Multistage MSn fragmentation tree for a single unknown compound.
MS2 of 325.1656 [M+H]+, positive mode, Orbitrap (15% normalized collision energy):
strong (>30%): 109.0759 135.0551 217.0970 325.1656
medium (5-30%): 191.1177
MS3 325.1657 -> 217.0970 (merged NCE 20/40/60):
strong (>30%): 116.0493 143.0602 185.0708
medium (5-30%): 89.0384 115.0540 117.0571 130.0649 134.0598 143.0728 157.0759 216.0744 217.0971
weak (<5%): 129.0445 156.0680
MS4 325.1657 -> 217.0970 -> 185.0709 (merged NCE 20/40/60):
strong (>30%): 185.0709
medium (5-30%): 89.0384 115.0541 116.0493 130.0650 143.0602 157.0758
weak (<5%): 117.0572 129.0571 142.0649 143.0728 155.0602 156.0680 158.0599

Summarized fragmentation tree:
C18H21N4O2+ -(C6H8N2)-> C12H13N2O2+ -(CH4O)-> C11H9N2O+
Predicted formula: C18H20N4O2
Identify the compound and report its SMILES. COCCn1cc(NC(=O)NCc2ccccn2)c2ccccc21
